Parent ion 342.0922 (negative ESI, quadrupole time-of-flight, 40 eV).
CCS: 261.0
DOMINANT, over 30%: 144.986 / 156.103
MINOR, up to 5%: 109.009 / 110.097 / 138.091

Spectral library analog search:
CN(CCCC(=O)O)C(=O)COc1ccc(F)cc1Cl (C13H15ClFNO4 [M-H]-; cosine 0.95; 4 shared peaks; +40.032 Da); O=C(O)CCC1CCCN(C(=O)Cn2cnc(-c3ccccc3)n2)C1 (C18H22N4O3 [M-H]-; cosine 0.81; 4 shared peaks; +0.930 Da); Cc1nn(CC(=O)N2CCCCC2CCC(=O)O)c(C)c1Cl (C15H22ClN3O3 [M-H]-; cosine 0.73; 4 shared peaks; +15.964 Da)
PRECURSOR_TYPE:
[M-H]-
Which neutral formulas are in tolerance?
C16H19ClFNO4 (+2.4 ppm), C20H13F4N (+3.1 ppm), C15H22NO4PS (-3.6 ppm), C9H22ClN7OS2 (-6.1 ppm); 76 CHNOPSFCl formulas within 10 ppm
Molecular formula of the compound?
C16H19ClFNO4
What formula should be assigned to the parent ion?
C16H18ClFNO4-
Sum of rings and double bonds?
7
Structure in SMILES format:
O=C(O)CCC1CCCCN1C(=O)COc1ccc(F)cc1Cl
